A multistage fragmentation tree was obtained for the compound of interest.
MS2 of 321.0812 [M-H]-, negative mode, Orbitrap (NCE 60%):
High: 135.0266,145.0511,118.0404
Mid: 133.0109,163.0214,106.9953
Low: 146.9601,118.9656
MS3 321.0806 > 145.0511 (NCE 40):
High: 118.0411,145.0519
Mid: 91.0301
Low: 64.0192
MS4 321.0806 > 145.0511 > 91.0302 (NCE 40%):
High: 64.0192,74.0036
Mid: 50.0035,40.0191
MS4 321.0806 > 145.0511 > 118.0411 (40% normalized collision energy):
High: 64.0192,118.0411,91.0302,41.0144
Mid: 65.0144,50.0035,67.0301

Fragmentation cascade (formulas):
C17H13N4OS- -(C10H8OS)-> C7H5N4- -(C2H2N2)-> C5H3N2-
C17H13N4OS- -(C10H8OS)-> C7H5N4- -(CHN)-> C6H4N3-
{"formula": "C17H14N4OS", "smiles": "c1coc(C(CNc2ncnc3ncccc23)c2ccsc2)c1"}
